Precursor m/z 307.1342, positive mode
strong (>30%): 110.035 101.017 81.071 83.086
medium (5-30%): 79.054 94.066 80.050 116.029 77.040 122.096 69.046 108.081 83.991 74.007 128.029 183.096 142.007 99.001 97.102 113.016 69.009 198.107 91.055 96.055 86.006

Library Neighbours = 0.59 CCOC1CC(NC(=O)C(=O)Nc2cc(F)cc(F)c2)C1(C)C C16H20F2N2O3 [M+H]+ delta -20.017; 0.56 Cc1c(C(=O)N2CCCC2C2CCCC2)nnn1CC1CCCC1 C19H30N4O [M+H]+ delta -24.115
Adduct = [M+H]+
Candidate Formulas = C13H18N6OS (+2.1 ppm), C9H18N6O6 (-6.1 ppm), C15H27ClS2 (+8.7 ppm); 39 CHNOPSFCl formulas within 10 ppm
Formula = C13H18N6OS
Groups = amide
Smiles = Cc1n[nH]nc1C(=O)Nc1nnc(CC2CCCCC2)s1
Instrument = Bruker timsTOF Pro 2
Collision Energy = 60 eV
Ccs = 177.7
